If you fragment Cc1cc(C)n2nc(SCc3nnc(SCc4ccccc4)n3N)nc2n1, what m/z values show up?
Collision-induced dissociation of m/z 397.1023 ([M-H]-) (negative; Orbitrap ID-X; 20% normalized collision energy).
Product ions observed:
57.9751 6
143.9688 34 <C3H2N3S2->
179.0389 30 <C7H7N4S->
236.0314 29 <C10H10N3S2->
269.0860 8
275.0828 5 <C10H11N8S->
306.0471 32 <C10H10N8S2->
397.1024 100 <C17H17N8S2->
